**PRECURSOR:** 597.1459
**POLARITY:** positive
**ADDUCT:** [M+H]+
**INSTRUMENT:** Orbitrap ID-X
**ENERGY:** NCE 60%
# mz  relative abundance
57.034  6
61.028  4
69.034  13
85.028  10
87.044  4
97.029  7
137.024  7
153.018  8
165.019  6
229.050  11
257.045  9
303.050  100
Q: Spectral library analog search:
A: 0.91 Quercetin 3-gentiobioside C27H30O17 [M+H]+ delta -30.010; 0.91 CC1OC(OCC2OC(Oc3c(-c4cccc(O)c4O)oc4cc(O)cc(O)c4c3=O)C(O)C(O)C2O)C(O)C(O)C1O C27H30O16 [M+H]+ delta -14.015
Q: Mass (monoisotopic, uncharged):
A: 596.1377
Q: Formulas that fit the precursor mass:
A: C26H28O16 (+1.5 ppm), C22H24ClF2N10O4P (+1.7 ppm), C25H22F5N6O4P (+4.3 ppm); 482 CHNOPSFCl formulas within 5 ppm
Q: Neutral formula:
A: C26H28O16
Q: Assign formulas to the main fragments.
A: 303.050 C15H11O7+, 257.045 C14H9O5+, 153.018 C7H5O4+, 137.024 C7H5O3+, 97.029 C5H5O2+, 85.028 C4H5O2+, 69.034 C4H5O+, 57.034 C3H5O+
Q: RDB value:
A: 13
Q: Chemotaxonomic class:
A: Flavonoid glycosides
Q: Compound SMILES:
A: C1(O)C(CO)OC(Oc2c(-c3ccc(O)c(O)c3)oc3cc(O)cc(O)c3c2=O)C(OC2OCC(O)(CO)C2O)C1O
